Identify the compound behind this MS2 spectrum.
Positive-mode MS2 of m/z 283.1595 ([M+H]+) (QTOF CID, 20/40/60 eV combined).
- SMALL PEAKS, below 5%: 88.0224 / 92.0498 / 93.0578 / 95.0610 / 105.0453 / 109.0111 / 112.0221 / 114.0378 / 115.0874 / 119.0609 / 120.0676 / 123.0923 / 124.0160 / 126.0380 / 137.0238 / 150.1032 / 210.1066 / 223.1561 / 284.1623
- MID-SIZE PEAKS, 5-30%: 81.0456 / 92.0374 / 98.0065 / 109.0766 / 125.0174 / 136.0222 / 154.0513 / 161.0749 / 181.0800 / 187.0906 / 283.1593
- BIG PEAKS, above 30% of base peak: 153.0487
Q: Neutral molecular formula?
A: C13H22N4OS
Q: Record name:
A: 2-[3-(1-ethyl-1H-pyrazol-4-yl)thiomorpholin-4-yl]-N,N-dimethylacetamide
Q: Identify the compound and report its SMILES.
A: N(C)(C)C(=O)CN1CCSCC1c1cnn(CC)c1
